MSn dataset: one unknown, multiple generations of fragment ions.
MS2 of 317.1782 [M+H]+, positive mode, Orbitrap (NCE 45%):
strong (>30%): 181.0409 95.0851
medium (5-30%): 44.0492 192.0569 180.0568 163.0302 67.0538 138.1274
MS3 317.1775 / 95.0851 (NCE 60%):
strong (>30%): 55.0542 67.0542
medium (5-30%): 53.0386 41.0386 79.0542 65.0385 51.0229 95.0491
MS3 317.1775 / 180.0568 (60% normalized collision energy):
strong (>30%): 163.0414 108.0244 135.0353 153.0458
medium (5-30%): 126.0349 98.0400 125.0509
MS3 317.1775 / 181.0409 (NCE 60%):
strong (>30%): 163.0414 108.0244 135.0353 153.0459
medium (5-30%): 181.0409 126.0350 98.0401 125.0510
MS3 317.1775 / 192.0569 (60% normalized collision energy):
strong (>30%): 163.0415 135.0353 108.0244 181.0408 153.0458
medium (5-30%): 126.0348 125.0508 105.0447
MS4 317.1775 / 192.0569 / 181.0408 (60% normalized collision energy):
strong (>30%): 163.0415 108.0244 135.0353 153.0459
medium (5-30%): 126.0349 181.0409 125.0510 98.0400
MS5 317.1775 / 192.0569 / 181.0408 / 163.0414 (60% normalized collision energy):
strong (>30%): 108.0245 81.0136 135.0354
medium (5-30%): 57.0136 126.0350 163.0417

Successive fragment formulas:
C17H22FN4O+, minus C10H11FN4O gives C7H11+
C17H22FN4O+, minus C9H15N gives C8H7FN3O+
C17H22FN4O+, minus C6H17FN2 gives C11H5N2O+
C17H22FN4O+, minus C8H15N gives C9H7FN3O+
FORMULA	C17H21FN4O
SMILES	CN1CCC2(CCCN2C(=O)c2cc(F)cc3[nH]cnc23)CC1
